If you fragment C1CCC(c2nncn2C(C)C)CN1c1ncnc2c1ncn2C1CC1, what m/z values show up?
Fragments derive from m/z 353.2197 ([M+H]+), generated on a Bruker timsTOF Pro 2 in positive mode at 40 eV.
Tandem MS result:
353.220 / 14 C18H25N8+ | 311.173 / 100 C15H19N8+ | 309.158 / 5 C15H17N8+ | 242.140 / 19 C13H16N5+ | 188.094 / 11 C9H10N5+ | 178.135 / 6 C10H16N3+ | 176.094 / 60 C8H10N5+ | 136.087 / 97 C7H10N3+
CCS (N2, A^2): 185.1
